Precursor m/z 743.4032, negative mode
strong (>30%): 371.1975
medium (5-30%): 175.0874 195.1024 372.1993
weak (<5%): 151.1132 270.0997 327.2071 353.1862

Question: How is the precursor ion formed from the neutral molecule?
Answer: [2M-H]-
Question: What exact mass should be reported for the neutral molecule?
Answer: 372.2049
Question: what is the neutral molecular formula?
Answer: C21H28N2O4
Question: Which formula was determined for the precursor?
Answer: C42H55N4O8-
Question: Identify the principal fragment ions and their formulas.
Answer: 371.1975 C21H27N2O4-; 353.1862 C21H25N2O3-; 327.2071 C20H27N2O2-; 195.1024 C11H15O3-; 175.0874 C10H11N2O-
Question: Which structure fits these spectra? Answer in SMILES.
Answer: O=C1CCCN1c1ccc(NC(=O)C(C)(CC(=O)O)C2CCCCC2)cc1
Question: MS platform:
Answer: Bruker timsTOF Pro 2
Question: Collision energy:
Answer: stepped 20/40/60 eV
Question: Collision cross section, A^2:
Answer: 271.5
